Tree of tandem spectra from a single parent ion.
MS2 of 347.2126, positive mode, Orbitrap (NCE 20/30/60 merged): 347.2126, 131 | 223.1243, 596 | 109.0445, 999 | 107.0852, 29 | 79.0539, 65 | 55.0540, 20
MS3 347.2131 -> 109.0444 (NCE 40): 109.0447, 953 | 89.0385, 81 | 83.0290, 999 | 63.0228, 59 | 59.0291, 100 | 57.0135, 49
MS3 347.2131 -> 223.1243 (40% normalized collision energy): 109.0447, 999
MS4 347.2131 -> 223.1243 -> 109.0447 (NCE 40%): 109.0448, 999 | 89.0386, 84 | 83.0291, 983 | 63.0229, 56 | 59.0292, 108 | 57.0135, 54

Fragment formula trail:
C20H28FN2O2+ -(C13H22N2O2)-> C7H6F+
C20H28FN2O2+ -(C8H12O)-> C12H16FN2O+ -(C5H10N2O)-> C7H6F+
- Ionized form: [M+H]+
- What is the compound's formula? C20H27FN2O2
- Compound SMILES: N(CC1CC(=O)N(Cc2ccc(F)cc2)C1)C(=O)CCC1CCCC1
